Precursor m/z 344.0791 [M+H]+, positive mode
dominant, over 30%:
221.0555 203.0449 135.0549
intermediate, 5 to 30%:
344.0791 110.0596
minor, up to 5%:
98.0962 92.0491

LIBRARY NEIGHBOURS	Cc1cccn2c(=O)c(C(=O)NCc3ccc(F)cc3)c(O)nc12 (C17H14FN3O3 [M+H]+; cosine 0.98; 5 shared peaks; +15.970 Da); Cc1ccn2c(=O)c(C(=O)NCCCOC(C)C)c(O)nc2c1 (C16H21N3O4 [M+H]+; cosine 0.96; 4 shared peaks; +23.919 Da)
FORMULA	C17H14ClN3O3
FRAGMENTS	203.0449 C10H7N2O3+, 135.0549 C7H7N2O+
RDBE	12
GROUPS	amide, benzene ring, pyridine, pyrimidine, aryl chloride
SMILES	Clc1ccccc1CNC(=O)c1c(O)nc2cc(C)ccn2c1=O
INSTRUMENT	Orbitrap ID-X
COLLISION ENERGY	merged NCE 20/30/60
